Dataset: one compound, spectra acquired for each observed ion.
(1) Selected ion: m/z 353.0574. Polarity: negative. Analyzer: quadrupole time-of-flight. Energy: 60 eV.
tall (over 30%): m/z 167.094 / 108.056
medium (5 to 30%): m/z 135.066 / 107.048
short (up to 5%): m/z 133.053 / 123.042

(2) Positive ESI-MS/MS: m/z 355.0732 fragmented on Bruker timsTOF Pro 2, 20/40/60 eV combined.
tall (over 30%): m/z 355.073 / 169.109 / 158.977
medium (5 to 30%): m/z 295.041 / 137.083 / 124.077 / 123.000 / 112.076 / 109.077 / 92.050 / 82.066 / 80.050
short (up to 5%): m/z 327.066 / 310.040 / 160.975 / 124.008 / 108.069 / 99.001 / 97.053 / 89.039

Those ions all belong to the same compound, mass 354.0647 from 353.0574 as [M-H]-, 354.0659 from 355.0732 as [M+H]+.
Neutral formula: C15H16Cl2N4O2. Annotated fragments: from the [M-H]- precursor, 167.094 C7H11N4O-, 135.066 C6H7N4-, 108.056 C5H6N3-. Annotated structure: COC1CN(C(=O)Cc2cccc(Cl)c2Cl)CC1c1c[nH]nn1.
